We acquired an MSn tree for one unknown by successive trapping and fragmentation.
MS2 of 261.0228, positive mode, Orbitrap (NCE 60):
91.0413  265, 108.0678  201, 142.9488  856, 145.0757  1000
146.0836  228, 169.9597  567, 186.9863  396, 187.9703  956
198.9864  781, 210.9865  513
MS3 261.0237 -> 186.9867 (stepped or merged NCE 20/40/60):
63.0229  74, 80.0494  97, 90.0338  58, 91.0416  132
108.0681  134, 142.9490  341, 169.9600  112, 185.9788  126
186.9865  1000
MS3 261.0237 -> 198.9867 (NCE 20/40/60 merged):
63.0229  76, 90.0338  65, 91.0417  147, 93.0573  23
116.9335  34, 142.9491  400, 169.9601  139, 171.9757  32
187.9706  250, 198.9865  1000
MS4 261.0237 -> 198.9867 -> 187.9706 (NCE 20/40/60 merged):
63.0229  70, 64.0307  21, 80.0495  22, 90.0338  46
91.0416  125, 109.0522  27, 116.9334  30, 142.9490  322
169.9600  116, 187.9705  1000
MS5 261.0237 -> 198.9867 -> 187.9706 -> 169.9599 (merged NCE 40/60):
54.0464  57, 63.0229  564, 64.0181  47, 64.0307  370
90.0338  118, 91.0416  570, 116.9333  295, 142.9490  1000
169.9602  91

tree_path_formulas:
C9H14BrN2O2+ -(C3H6O2)-> C6H8BrN2+
C9H14BrN2O2+ -(C2H6O2)-> C7H8BrN2+
Which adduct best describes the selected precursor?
[M+H]+
Neutral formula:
C9H13BrN2O2
Propose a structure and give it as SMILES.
Cc1nc(NC(CO)CO)ccc1Br
